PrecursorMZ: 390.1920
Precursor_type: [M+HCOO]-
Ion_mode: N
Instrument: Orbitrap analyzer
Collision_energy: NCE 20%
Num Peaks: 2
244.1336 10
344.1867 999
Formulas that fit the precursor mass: C10H25F2N7O4 (+0.5 ppm), C20H27NO4 (-0.6 ppm), C14H28N5O3P (+2.4 ppm), C11H26F3N7S (+4.5 ppm); 17 CHNOPSFCl formulas within 5 ppm. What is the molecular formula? C20H27NO4. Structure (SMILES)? CC(C)(C)OC(=O)N1CCC2(CC1)CC(CC(=O)O)c1ccccc12.
